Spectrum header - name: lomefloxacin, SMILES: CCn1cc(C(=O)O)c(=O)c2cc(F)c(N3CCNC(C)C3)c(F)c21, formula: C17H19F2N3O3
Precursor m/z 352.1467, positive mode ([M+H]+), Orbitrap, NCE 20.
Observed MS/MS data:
     peak_mz        I [%]
     352.146          100
     308.157           88
     291.130            2
     288.150            6
     265.114           28
     251.099            5
